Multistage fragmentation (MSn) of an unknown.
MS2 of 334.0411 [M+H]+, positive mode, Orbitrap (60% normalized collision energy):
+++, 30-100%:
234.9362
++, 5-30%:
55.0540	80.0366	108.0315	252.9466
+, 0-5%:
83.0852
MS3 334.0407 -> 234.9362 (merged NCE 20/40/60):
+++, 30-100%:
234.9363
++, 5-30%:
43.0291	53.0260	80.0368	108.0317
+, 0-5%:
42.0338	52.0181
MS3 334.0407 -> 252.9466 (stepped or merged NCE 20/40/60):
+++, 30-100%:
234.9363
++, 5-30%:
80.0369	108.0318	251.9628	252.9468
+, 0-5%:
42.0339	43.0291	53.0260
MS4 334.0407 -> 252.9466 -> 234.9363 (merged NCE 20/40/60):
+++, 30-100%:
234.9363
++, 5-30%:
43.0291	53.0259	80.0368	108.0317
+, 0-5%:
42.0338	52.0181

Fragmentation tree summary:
C11H17IN3O+ -(C6H13N)-> C5H4IN2O+
1. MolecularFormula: C11H16IN3O
2. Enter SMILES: Cn1cc(I)c(C(=O)NC2CCCCC2)n1
3. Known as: N-cyclohexyl-4-iodo-1-methyl-1H-pyrazole-3-carboxamide
